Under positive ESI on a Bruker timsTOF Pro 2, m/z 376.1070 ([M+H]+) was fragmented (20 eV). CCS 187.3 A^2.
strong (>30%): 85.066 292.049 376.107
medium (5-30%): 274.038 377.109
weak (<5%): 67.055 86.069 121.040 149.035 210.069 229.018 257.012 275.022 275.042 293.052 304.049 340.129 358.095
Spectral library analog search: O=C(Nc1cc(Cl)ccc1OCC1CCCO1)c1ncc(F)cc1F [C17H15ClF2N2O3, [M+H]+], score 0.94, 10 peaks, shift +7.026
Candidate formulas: C18H18ClN3O4 (+3.0 ppm), C9H19F5N3O5P (+3.9 ppm), C15H28Cl2FNS2 (-7.2 ppm), C11H23FN3O6PS (-8.5 ppm); 123 CHNOPSFCl formulas within 10 ppm
Candidate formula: C18H18ClN3O4
Double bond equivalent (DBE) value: 11
Annotation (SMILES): c1cc(Cl)cc(NC(=O)c2cccc(C(N)=O)n2)c1OCC1CCCO1
Proper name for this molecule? N2-{5-chloro-2-[(oxolan-2-yl)methoxy]phenyl}pyridine-2,6-dicarboxamide
